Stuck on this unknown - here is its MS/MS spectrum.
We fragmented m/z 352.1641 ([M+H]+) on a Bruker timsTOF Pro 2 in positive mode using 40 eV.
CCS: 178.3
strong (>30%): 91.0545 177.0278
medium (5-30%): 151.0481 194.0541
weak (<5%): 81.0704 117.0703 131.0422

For [M+H]+ the neutral molecule weighs 352.1641 - 1.0073 = 351.1568.
Taking C18H20F3N3O from the 51 candidates at 10 ppm (+2.8 ppm error, RDBE 9).
Interpreting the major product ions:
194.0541 C6H7F3N3O+, loss of C12H14
177.0278 C6H4F3N2O+, loss of C12H17N
151.0481 C5H6F3N2+, loss of C13H15NO
117.0703 C9H9+, loss of C9H12F3N3O
91.0545 C7H7+, loss of C11H14F3N3O
81.0704 C6H9+, loss of C12H12F3N3O
The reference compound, O=C(NCC1(c2ccccc2)CCCC1)c1cnn(CC(F)(F)F)c1, has the formula C18H20F3N3O.
